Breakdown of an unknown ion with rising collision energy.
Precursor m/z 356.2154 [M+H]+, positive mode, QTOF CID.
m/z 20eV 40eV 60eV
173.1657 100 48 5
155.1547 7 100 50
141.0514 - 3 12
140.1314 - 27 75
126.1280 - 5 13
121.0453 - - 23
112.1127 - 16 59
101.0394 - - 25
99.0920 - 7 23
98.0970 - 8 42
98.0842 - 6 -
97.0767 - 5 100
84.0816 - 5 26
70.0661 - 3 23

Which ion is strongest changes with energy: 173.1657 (C9H21N2O+) at the low end, 97.0767 (C5H9N2+) at the high end.
1. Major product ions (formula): 173.1657 C9H21N2O+, 155.1547 C9H19N2+, 141.0514 C8H7F2+, 140.1314 C8H16N2+, 126.1280 C8H16N+, 121.0453 C8H6F+, 112.1127 C7H14N+, 99.0920 C5H11N2+
2. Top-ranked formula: C18H27F2N3O2
3. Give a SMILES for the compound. CC1CN(CC(C)(C)O)CCN1C(=O)NCCc1cc(F)ccc1F
